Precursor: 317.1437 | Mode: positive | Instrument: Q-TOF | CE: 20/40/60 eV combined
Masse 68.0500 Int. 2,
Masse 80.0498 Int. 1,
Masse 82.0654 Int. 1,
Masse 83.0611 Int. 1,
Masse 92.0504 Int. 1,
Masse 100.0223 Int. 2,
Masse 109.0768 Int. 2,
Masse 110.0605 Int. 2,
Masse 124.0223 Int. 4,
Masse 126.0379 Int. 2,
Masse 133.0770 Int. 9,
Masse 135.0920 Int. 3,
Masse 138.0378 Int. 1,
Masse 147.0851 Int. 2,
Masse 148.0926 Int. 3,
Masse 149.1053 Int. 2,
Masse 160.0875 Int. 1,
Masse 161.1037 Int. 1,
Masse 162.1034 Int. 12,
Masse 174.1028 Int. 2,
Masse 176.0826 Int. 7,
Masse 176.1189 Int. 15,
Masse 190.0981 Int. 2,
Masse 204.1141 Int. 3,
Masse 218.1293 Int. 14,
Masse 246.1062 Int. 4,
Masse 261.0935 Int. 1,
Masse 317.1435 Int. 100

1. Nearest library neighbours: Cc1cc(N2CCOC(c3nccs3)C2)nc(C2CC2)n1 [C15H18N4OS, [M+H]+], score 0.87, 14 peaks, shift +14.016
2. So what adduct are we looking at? [M+H]+
3. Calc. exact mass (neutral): 316.1358
4. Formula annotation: C16H20N4OS
5. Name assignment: 4-(2-cyclopropyl-6-methylpyrimidin-4-yl)-2-(4-methyl-1,3-thiazol-2-yl)morpholine
6. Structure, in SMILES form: Cc1cc(N2CCOC(c3nc(C)cs3)C2)nc(C2CC2)n1
